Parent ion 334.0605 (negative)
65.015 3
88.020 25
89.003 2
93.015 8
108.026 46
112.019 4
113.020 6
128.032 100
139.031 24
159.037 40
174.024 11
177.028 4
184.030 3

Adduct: [M-H]-. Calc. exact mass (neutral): 335.0682. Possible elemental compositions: C12H17NO8S (+0.9 ppm), C16H9F4N3O (-1.2 ppm), C13H19ClFN3S2 (-4.5 ppm), C12H13F3N3O3P (+9.3 ppm); 85 CHNOPSFCl formulas within 10 ppm. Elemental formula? C16H9F4N3O. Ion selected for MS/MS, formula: C16H8F4N3O-. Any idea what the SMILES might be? O=C(Nc1cc(F)ccc1F)c1cnn(-c2ccc(F)cc2F)c1. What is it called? 1-(2,4-difluorophenyl)-N-(2,5-difluorophenyl)-1H-pyrazole-4-carboxamide. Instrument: Bruker timsTOF Pro 2. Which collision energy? 60 eV. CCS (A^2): 173.4.
